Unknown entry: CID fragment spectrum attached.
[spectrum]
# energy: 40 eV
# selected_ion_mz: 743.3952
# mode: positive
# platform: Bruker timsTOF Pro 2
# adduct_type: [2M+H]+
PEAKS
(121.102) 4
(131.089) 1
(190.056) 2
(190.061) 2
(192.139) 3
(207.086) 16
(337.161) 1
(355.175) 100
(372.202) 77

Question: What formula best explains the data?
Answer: C17H24F3N5O
Question: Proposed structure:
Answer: NC1C2CCCC1CC(C(=O)NCCNc1nccc(C(F)(F)F)n1)C2
